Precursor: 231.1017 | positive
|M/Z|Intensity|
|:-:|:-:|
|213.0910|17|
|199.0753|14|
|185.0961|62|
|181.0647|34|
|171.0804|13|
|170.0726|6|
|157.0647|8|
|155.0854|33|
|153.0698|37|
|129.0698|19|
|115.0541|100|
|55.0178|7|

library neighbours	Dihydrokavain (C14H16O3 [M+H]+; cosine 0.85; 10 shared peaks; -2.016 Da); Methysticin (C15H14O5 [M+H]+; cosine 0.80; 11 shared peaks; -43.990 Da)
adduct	[M+H]+
candidate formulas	C5H16FN4O3P (+0.1 ppm), C14H14O3 (+0.6 ppm), C6H16ClFN4O2 (-0.7 ppm), C9H17F3OS (-3.5 ppm); 8 CHNOPSFCl formulas within 5 ppm
formula	C14H14O3
class	Phenylpropanoids and polyketides / Kavalactones
np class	Shikimates and Phenylpropanoids > Styrylpyrones
groups	lactone, methoxy, benzene ring
smiles	COC1=CC(=O)OC(C=Cc2ccccc2)C1
name	Kawain
main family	Piperaceae
instrument	Orbitrap ID-X
collision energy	NCE 20%
